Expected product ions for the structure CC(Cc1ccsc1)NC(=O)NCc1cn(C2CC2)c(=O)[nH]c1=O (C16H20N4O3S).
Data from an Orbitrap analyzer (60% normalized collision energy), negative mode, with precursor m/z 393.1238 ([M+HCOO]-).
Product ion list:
above 30% of base peak at m/z 41.998	108.045.
5-30% at m/z 44.998.
below 5% at m/z 81.034	92.050	94.066	137.071	261.106.
